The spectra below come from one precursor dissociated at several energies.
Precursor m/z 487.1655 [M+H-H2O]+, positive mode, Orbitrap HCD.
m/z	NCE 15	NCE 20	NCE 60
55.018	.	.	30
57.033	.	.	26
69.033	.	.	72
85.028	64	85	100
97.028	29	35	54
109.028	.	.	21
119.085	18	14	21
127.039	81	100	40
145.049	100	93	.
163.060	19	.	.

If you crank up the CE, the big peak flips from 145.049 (C6H9O4+) to 85.028 (C4H5O2+).
Fragments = 163.060 C6H11O5+; 145.049 C6H9O4+; 127.039 C6H7O3+; 109.028 C6H5O2+; 97.028 C5H5O2+; 85.028 C4H5O2+; 69.033 C4H5O+; 57.033 C3H5O+
Formula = C18H32O16
Class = Organooxygen compounds / Carbohydrates and carbohydrate conjugates
Smiles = OCC1OC(OC2C(O)C(CO)OC2(CO)OC2OC(CO)C(O)C(O)C2O)C(O)C(O)C1O
Name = Melezitose
